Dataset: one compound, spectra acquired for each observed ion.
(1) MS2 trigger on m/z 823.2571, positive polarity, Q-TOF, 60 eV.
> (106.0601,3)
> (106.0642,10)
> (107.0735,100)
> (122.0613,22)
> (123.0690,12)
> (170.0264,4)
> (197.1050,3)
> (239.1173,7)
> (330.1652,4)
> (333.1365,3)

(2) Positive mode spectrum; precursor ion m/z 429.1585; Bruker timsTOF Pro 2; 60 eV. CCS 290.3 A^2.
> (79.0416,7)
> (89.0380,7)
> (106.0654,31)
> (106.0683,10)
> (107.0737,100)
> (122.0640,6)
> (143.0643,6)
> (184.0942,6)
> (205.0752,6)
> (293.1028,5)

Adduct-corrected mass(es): 411.1249 from 823.2571 as [2M+H]+, 411.1247 from 429.1585 as [M+NH4]+.
formula	C21H21N3O4S
fragments	from the [2M+H]+ precursor, 170.0264 C7H8NO2S+, 107.0735 C7H9N+, 106.0642 C7H8N+
smiles	Cc1cccc(NS(=O)(=O)c2cc(NC(=O)c3cc(C4CC4)on3)ccc2C)c1
